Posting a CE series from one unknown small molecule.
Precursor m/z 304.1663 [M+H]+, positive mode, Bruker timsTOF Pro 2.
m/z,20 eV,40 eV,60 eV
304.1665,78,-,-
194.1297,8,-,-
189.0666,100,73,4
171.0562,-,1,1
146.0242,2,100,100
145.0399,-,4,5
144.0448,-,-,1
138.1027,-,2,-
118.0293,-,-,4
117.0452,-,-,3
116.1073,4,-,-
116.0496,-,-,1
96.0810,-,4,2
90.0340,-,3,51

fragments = 189.0666 C10H9N2O2+
formula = C16H21N3O3
smiles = O=c1c2ccccc2nc(NCC2CCCCO2)n1CCO
